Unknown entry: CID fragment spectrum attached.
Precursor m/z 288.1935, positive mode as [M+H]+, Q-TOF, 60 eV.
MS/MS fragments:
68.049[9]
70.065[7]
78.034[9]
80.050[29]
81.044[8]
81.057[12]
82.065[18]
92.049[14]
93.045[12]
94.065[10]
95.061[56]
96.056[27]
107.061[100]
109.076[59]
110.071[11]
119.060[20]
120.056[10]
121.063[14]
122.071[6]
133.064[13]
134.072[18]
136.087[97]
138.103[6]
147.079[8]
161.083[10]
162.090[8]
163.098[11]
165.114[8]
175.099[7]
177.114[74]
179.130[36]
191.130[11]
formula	C14H21N7
smiles	CCc1nnc2n1CCN(c1nc(C)cc(N(C)C)n1)C2
name	2-{3-ethyl-5H,6H,7H,8H-[1,2,4]triazolo[4,3-a]pyrazin-7-yl}-N,N,6-trimethylpyrimidin-4-amine
